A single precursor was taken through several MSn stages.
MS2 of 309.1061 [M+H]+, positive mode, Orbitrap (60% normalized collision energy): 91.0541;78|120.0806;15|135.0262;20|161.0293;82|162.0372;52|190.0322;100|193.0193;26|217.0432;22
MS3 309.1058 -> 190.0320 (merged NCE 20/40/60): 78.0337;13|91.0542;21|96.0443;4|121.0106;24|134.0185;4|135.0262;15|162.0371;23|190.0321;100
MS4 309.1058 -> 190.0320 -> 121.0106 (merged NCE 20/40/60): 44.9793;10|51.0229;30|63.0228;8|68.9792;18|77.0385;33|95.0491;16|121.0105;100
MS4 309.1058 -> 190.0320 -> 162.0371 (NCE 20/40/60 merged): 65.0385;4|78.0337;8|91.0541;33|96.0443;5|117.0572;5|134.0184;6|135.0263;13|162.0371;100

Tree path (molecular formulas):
C18H17N2OS+ -(C8H9N)-> C10H8NOS+ -(CO)-> C9H8NS+
- Composition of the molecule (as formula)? C18H16N2OS
- Any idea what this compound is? N-BENZYL-N-METHYL-6-(THIOPHEN-2-YL)PYRIDINE-3-CARBOXAMIDE
- Annotated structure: CN(Cc1ccccc1)C(=O)c1ccc(-c2cccs2)nc1
